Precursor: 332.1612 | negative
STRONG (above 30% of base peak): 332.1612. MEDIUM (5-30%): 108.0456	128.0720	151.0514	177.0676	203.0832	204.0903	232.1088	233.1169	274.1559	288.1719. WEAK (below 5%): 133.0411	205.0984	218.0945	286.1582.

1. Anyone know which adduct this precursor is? [M-H]-
2. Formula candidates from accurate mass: C17H23N3O4 (-1.1 ppm), C12H24ClN7O2 (+1.4 ppm), C11H24N7O3P (+2.0 ppm), C17H29ClFNS (-2.6 ppm), C15H20FN7O (-8.6 ppm); 33 CHNOPSFCl formulas within 10 ppm
3. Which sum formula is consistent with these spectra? C17H23N3O4
4. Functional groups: carboxylic acid; amide; tertiary amine; pyridine
5. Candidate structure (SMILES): Cc1ccc(C(=O)NC2CC(N(CC(=O)O)CC3CC3)C2)c(=O)[nH]1
6. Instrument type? Bruker timsTOF Pro 2
7. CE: stepped 20/40/60 eV
8. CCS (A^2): 191.1
